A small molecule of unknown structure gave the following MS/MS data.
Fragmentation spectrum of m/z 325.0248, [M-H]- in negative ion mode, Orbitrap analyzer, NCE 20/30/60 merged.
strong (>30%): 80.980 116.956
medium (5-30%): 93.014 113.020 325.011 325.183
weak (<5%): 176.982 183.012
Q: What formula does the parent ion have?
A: C14H14ClN2OS2-
Q: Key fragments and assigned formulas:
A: 116.956 C4H2ClS-, 80.980 C4HS-
Q: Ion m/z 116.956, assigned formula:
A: C4H2ClS-
Q: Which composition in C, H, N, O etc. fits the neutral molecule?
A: C14H15ClN2OS2
Q: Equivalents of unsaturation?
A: 8
Q: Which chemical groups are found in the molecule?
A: amide, tertiary amine, pyrrolidine, thiophene, aryl chloride
Q: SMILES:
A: O=C(NC1CCN(Cc2ccsc2)C1)c1ccc(Cl)s1
